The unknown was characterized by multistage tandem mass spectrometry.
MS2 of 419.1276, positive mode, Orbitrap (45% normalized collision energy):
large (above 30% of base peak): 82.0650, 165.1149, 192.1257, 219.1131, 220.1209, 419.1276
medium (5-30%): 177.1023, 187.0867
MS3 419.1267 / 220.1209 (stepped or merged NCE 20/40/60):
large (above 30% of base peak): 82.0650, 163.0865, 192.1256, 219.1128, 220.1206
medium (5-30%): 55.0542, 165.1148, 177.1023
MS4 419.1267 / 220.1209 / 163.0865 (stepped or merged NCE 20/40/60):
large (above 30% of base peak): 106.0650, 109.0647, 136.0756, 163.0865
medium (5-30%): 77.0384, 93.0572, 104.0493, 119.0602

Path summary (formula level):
C20H23N2O6S+, minus C8H7O4S gives C12H16N2O2+, minus C3H5O gives C9H11N2O+
So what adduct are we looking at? [M+H]+
From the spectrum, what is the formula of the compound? C20H22N2O6S
Propose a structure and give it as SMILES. COc1cc(NS(=O)(=O)c2ccc3c(c2)OCCO3)ccc1N1CCCCC1=O
